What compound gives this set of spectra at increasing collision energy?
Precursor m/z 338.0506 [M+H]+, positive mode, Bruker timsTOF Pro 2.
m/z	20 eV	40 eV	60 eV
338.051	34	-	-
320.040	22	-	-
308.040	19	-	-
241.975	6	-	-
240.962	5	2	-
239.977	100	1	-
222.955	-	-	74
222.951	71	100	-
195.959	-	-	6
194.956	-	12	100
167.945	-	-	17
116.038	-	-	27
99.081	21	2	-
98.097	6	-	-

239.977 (C8H7BrN3O+) rules the low-energy spectrum, and 194.956 (C7H4BrN2+) rules the high-energy one.
{"fragments": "320.040 C14H15BrN3O+, 308.040 C13H15BrN3O+, 239.977 C8H7BrN3O+, 222.951 C8H4BrN2O+, 194.956 C7H4BrN2+, 116.038 C7H4N2+, 99.081 C6H11O+", "formula": "C14H16BrN3O2", "smiles": "O=C(NCC1(CCO)CC1)c1cc(Br)cc2[nH]cnc12", "name": "6-bromo-N-{[1-(2-hydroxyethyl)cyclopropyl]methyl}-1H-1,3-benzodiazole-4-carboxamide"}
